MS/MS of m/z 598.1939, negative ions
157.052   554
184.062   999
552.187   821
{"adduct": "[M+HCOO]-", "neutral_mass": "553.1962", "formula": "C26H23F4N9O", "fragments": "552.187 C26H22F4N9O-; 184.062 C9H6N5-; 157.052 C8H5N4-", "groups": "amide, tertiary amine, nitrile, pyridine, piperidine, pyrazole, pyrimidine", "smiles": "N#CCC1(n2cc(-c3ncnc4[nH]ccc34)cn2)CN(C2CCN(C(=O)c3ccnc(C(F)(F)F)c3F)CC2)C1", "name": "Itacitinib", "instrument": "Orbitrap ID-X", "collision_energy": "stepped or merged NCE 15/20/60"}
